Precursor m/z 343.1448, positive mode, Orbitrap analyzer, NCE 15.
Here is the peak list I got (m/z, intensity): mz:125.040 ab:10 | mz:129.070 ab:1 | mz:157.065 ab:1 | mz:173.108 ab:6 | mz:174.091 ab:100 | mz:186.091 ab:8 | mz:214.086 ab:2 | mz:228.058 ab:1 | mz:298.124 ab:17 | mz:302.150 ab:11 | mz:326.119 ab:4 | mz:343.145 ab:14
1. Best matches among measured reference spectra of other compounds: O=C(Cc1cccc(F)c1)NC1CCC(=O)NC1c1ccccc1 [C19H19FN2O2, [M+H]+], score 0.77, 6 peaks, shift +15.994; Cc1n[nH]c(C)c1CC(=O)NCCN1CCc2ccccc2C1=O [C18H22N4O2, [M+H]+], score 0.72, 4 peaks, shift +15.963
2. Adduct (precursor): [M+H]+
3. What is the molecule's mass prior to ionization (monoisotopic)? 342.1380
4. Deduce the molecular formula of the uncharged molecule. C19H19FN2O3
5. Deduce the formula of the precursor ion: C19H20FN2O3+
6. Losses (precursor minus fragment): CH3NO (formamide (or NH3 + CO)) to 298.124
7. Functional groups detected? amide, lactam, benzene ring, aryl fluoride
8. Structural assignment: O=C(COc1ccc(F)cc1)NC1CCC(=O)NC1c1ccccc1
